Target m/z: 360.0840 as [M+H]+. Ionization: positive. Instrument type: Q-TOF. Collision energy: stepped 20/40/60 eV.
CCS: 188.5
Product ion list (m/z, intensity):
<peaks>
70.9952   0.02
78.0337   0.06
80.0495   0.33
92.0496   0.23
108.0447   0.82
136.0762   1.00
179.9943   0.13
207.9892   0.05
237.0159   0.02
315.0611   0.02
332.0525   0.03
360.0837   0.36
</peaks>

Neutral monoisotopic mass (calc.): 359.0762
Can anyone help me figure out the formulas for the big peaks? 136.0762 C8H10NO+; 108.0447 C6H6NO+; 80.0495 C5H6N+
What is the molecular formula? C17H17N3O2S2
IHD? 11
Structural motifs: amide, pyridine, thiophene, thiazole
Structural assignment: CCOc1ncccc1CNC(=O)Cc1csc(-c2ccsc2)n1
